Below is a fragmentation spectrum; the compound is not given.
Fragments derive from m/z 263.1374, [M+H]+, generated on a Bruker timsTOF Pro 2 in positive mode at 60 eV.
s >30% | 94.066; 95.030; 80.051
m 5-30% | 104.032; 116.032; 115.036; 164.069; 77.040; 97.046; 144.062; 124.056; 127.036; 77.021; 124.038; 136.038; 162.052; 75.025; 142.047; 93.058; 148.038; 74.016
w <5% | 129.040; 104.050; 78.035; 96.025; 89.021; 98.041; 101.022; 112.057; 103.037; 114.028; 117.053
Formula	C12H17F3N2O
Name	rac-N-{[(1R,5S)-5-(trifluoromethyl)-3-azabicyclo[3.1.0]hexan-1-yl]methyl}cyclobutanecarboxamide
Smiles	O=C(NCC12CNCC1(C(F)(F)F)C2)C1CCC1
